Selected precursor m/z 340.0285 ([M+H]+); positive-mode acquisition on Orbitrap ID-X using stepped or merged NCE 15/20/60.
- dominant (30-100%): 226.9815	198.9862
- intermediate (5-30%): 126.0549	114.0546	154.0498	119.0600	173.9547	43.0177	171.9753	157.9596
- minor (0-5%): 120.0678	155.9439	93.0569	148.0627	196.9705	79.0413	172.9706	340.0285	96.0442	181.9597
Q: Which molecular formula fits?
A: C13H14BrN3O3
Q: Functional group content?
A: amide, pyridine, aryl bromide
Q: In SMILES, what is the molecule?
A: Cc1cc(COCC(=O)N(C)c2ccc(Br)cn2)no1
